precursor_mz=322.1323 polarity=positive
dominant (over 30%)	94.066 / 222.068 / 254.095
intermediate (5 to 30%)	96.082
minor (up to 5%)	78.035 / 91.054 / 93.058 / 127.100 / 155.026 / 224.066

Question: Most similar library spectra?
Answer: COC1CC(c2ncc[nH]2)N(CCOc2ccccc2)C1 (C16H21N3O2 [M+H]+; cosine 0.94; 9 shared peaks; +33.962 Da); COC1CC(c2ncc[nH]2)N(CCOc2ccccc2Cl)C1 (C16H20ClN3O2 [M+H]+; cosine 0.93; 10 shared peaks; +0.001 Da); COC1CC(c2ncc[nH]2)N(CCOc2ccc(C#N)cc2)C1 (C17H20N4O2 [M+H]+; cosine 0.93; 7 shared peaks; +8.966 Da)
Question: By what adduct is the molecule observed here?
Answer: [M+H]+
Question: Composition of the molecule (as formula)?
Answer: C16H20ClN3O2
Question: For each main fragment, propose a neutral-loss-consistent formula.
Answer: 254.095 C13H17ClNO2+; 222.068 C12H13ClNO+; 155.026 C8H8ClO+; 96.082 C6H10N+; 94.066 C6H8N+
Question: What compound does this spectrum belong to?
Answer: 2-[(4R)-1-[2-(3-chlorophenoxy)ethyl]-4-methoxypyrrolidin-2-yl]-1H-imidazole
Question: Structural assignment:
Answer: COC1CC(c2ncc[nH]2)N(CCOc2cccc(Cl)c2)C1
Question: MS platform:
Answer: Bruker timsTOF Pro 2
Question: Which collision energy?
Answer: 40 eV
Question: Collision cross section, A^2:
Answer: 175.7
